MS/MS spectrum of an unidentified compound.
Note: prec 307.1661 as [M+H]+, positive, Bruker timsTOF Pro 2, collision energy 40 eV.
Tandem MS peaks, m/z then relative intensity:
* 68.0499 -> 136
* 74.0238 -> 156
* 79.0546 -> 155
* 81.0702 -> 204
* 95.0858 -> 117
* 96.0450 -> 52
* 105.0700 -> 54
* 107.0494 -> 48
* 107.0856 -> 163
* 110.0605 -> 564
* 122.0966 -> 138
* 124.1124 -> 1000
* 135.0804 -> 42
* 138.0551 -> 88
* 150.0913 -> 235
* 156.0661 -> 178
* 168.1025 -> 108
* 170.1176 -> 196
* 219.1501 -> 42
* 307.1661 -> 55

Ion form [M+H]+; neutral M computed as 307.1661 - 1.0073 = 306.1588.
Neutral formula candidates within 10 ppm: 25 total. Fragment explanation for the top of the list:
C9H22N8O2S +0.6 ppm, 100%
C16H22N2O4 +2.8 ppm, 100%
C10H23N6O3P +6.2 ppm, 100%
Parsimony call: C16H22N2O4 (+2.8 ppm, RDBE 7) beats C9H22N8O2S, which covers the fragments equally but needs more heteroatom kinds.
Proposed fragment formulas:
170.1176 C9H16NO2+, loss of C7H7NO2
156.0661 C7H10NO3+, loss of C9H13NO
150.0913 C9H12NO+, loss of C7H11NO3
124.1124 C8H14N+, loss of C8H9NO4
110.0605 C6H8NO+, loss of C10H15NO3
107.0856 C8H11+, loss of C8H12N2O4
81.0702 C6H9+, loss of C10H14N2O4
79.0546 C6H7+, loss of C10H16N2O4
74.0238 C2H4NO2+, loss of C14H19NO2
Fragment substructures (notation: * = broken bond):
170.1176 *N1C(C(=O)O)CC2CCCCC21
124.1124 *C1CC2CCCCC2N1*
110.0605 *Cc1c(C)noc1C
81.0702 *C1CCCCC1*
Final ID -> Cc1noc(C)c1CC(=O)N1C(C(=O)O)CC2CCCCC21 | C16H22N2O4
The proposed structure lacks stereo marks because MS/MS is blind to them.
